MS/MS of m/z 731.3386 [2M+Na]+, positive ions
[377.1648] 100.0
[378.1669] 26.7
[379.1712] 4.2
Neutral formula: C21H23FN2O2
MS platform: Bruker timsTOF Pro 2
Which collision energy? 40 eV
CCS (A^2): 276.6
